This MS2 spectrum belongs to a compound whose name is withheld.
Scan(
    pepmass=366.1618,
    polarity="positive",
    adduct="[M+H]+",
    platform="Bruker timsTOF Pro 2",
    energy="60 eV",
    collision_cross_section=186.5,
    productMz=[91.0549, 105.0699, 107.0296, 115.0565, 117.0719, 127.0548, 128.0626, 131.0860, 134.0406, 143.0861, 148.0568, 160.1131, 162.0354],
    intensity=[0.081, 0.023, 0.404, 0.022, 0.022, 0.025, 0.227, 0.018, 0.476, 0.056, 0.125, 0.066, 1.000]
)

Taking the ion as [M+H]+, the neutral mass is 366.1618 - 1.0073 = 365.1545 Da.
Against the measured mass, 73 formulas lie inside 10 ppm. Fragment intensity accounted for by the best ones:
C21H20FN3O2 +1.6 ppm, 100%
C18H21F2N3O3 -1.6 ppm, 100%
C19H25FNO3P -3.0 ppm, 100%
C20H25ClFNO2 -3.5 ppm, 100%
C14H17F2N9O +5.8 ppm, 100%
Explained-intensity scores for C21H20FN3O2 and C18H21F2N3O3 are indistinguishable; the molecular formula is C21H20FN3O2 (+1.6 ppm, RDBE 13).
Product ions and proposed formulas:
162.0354 C9H5FNO+, loss of C12H16N2O
134.0406 C8H5FN+, loss of C13H16N2O2
Parts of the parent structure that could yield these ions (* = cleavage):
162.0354 *C(=O)c1cc2cc(F)ccc2[nH]1
134.0406 *c1cc2cc(F)ccc2[nH]1
Best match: NC(=O)C1(c2ccccc2)CCN(C(=O)c2cc3cc(F)ccc3[nH]2)CC1 [C21H20FN3O2]
